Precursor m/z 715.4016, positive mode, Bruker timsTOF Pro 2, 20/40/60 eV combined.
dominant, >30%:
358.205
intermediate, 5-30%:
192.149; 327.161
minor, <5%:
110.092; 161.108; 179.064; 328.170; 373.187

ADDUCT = [2M+H]+
NEUTRAL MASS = 357.1965
PRECURSOR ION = C38H49F2N10O2+
FRAGMENTS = 327.161 C18H20FN4O+; 192.149 C11H18N3+
FORMULA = C19H24FN5O
RDBE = 10
GROUPS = tertiary amine; benzene ring; piperidine; imidazole; aryl fluoride
SMILES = CN(CC1CCCN(C)C1c1cncn1C)c1nc2cc(F)ccc2o1
